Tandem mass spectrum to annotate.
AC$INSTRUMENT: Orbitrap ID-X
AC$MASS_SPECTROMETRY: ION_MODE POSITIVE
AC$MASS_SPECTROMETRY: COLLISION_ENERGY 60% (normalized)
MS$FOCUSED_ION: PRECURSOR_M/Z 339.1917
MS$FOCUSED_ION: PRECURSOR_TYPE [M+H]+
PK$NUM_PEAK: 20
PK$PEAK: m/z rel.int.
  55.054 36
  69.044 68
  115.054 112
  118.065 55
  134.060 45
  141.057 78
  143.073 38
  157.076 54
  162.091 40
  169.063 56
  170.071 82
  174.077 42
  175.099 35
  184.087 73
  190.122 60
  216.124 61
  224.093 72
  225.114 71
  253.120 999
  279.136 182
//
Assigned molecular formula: C18H22N6O. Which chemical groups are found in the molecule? methoxy, benzene ring, piperidine, pyrazole. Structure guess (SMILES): [nH]1nc(-c2ccccc2)cc1-c1nnc(N2CCC(OC)CC2)n1C.
